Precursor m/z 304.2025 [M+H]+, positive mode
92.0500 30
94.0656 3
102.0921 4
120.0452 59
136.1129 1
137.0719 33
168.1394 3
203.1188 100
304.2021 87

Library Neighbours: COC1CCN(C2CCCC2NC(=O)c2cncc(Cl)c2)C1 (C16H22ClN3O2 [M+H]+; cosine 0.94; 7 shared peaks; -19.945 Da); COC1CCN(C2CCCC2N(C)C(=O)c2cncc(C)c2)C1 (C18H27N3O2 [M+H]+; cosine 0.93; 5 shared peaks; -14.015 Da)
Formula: C17H25N3O2
Fragments: 203.1188 C12H15N2O+; 168.1394 C10H18NO+; 137.0719 C7H9N2O+; 120.0452 C7H6NO+; 102.0921 C5H12NO+; 94.0656 C6H8N+; 92.0500 C6H6N+
Rdbe: 7
Smiles: COC1CCN(C2CCCC2NC(=O)c2cnccc2C)C1
Instrument: Bruker timsTOF Pro 2
Collision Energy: stepped 20/40/60 eV
Ccs: 174.5
